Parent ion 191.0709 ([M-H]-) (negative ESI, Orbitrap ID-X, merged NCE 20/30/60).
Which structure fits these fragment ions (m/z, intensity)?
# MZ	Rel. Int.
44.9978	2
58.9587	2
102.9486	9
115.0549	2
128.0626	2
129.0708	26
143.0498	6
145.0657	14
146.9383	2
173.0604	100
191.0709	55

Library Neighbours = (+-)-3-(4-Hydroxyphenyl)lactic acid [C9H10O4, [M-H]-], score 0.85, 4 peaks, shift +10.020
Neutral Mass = 192.0786
Formula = C11H12O3
Precursor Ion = C11H11O3-
Smiles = O=C(O)C1(O)CCc2ccccc2C1
